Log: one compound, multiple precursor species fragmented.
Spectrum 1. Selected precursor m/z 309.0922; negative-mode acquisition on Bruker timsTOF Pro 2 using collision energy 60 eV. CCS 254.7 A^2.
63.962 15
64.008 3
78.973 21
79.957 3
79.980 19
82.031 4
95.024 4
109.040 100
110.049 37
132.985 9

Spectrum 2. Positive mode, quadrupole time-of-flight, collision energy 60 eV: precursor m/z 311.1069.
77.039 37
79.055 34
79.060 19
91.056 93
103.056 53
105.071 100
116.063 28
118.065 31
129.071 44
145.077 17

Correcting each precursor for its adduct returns 310.0995 from 309.0922 as [M-H]-, 310.0996 from 311.1069 as [M+H]+.
formula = C14H18N2O4S
fragments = from the [M+H]+ precursor, 105.071 C8H9+, 103.056 C8H7+, 91.056 C7H7+, 79.055 C6H7+, 77.039 C6H5+
smiles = C(OC)c1ccccc1CS(=O)(=O)Nc1onc(C)c1C
name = N-(3,4-dimethyl-1,2-oxazol-5-yl)-1-[2-(methoxymethyl)phenyl]methanesulfonamide
